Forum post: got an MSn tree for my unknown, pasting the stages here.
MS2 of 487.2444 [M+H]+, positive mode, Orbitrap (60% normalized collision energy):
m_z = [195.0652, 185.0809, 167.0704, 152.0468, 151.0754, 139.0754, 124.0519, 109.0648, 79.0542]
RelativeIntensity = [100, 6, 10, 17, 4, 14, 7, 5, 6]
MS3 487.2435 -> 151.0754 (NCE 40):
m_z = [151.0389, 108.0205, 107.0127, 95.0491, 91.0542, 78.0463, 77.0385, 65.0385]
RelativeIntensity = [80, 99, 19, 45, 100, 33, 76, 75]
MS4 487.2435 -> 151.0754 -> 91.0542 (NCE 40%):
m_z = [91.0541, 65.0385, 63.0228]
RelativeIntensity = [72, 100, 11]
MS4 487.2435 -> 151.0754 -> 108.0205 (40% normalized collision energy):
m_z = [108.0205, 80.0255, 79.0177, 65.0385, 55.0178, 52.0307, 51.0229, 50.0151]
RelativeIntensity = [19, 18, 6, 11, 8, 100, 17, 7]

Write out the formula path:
C26H35N2O7+ -(C17H24N2O5)-> C9H11O2+ -(C2H4O2)-> C7H7+
C26H35N2O7+ -(C17H24N2O5)-> C9H11O2+ -(C3H7)-> C6H4O2+
{"formula": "C26H34N2O7", "smiles": "COc1cc(CNC(=O)C2(C)CCN(C(=O)c3cc(OC)c(OC)c(OC)c3)CC2)cc(OC)c1", "name": "N-[(3,5-DIMETHOXYPHENYL)METHYL]-4-METHYL-1-(3,4,5-TRIMETHOXYBENZOYL)PIPERIDINE-4-CARBOXAMIDE"}
